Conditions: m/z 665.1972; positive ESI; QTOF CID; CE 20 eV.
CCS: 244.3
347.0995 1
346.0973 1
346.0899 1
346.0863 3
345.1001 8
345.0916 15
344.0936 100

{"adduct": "[2M+Na]+", "neutral_mass": "321.1035", "formula": "C16H19NO4S", "fragments": "344.0936 C16H19NNaO4S+", "rdbe": "8"}
